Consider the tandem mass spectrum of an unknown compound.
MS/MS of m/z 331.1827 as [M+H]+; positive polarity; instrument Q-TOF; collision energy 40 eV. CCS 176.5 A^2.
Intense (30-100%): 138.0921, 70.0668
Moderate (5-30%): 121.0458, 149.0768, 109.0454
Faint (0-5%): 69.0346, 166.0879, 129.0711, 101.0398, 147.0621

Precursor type [M+H]+; M(neutral) = 331.1827 - 1.0073 = 330.1754 Da.
Candidates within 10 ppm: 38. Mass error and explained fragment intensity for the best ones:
C16H24F2N2O3 -0.2 ppm, 99%
C19H23FN2O2 +3.2 ppm, 100%
C12H20F2N8O +7.9 ppm, 99%
Formula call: C19H23FN2O2 | +3.2 ppm | RDBE 9
Can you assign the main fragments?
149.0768 C10H10F+, loss of C9H14N2O2
121.0458 C8H6F+, loss of C11H18N2O2
109.0454 C7H6F+, loss of C12H18N2O2; fluorobenzyl
70.0668 C4H8N+, loss of C15H16FNO2; pyrrolinium (proline/pyrrolidine immonium)
69.0346 C4H5O+, loss of C15H19FN2O
Taken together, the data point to 1-cyclopropanecarbonyl-N-{[1-(4-fluorophenyl)cyclopropyl]methyl}pyrrolidine-2-carboxamide (C19H23FN2O2; O=C(NCC1(c2ccc(F)cc2)CC1)C1CCCN1C(=O)C1CC1).
